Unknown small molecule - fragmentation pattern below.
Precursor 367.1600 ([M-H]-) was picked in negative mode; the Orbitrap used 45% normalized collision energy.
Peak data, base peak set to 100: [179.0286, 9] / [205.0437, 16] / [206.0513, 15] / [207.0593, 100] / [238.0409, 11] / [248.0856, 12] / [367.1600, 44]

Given [M-H]-, one obtains M = 367.1600 + 1.0073 = 368.1673 Da.
Elemental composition C20H24N4OS (+0.5 ppm, RDBE 11), picked from 37 formulas within 5 ppm.
Explained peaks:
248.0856 C12H14N3OS-, loss of C8H9N
207.0593 C10H11N2OS-, loss of C10H12N2
206.0513 C10H10N2OS-, loss of C10H13N2
205.0437 C10H9N2OS-, loss of C10H14N2
179.0286 C8H7N2OS-, loss of C12H16N2
Here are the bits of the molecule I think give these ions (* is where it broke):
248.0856 *CN(C*)C(C)c1nc2sc(C)c(C)c2c(=O)[nH]1
207.0593 *C(C)c1nc2sc(C)c(C)c2c(=O)[nH]1
206.0513 *C(C)c1nc2sc(C)c(C)c2c(=O)[nH]1
205.0437 *C(C)c1nc2sc(C)c(C)c2c(=O)[nH]1
Output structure Cc1sc2nc(C(C)N3CC(N)C(c4ccccc4)C3)[nH]c(=O)c2c1C, formula C20H24N4OS.
